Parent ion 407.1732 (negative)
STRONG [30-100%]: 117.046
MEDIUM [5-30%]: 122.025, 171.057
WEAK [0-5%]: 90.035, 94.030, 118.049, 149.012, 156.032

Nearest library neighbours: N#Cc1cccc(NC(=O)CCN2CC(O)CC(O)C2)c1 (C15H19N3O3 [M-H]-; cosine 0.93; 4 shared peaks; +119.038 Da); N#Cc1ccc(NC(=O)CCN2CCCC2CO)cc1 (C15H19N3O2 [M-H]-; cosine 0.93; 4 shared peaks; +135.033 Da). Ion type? [M-H]-. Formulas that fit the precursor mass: C22H24N4O4 (+1.8 ppm), C14H25F5N4O4 (+2.2 ppm), C14H31F2N2O7P (-7.9 ppm), C18H26FN6O2P (-8.4 ppm); 127 CHNOPSFCl formulas within 10 ppm. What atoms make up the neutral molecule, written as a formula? C22H24N4O4. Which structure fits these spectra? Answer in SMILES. CCN(CC(=O)Nc1ccc2c(c1)OCCO2)C(C)C(=O)Nc1ccc(C#N)cc1. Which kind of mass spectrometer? Bruker timsTOF Pro 2. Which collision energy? 60 eV. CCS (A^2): 204.8.
